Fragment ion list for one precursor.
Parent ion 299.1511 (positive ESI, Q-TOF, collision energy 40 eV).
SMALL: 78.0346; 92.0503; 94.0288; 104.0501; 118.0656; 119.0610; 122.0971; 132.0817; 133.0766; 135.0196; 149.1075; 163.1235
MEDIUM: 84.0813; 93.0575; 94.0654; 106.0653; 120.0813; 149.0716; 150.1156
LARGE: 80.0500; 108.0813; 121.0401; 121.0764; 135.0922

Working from [M+H]+: M = 299.1511 - 1.0073 = 298.1438 Da.
28 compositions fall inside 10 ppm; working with C16H18N4O2 (+2.8 ppm; RDBE 10).
Major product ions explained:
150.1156 C9H14N2+, loss of C7H5N2O2
135.0922 C8H11N2+, loss of C8H8N2O2
121.0764 C7H9N2+, loss of C9H10N2O2
121.0401 C6H5N2O+, loss of C10H14N2O
120.0813 C8H10N+, loss of C8H9N3O2
108.0813 C7H10N+, loss of C9H9N3O2
106.0653 C7H8N+, loss of C9H11N3O2
84.0813 C5H10N+, loss of C11H9N3O2
80.0500 C5H6N+, loss of C11H13N3O2
Solution: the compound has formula C16H18N4O2 and SMILES CCC(c1ccncc1)N(C)Cc1nc(-c2ccoc2)no1.
